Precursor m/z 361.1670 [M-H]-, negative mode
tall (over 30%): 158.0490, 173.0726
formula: C21H22N4O2
groups: aniline nitrogen; urea; benzene ring; pyridine
smiles: Cn1c(=O)ccc2ccc(NC(=O)NCCN3CCc4ccccc43)cc21
instrument: Orbitrap ID-X
collision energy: 60% (normalized)
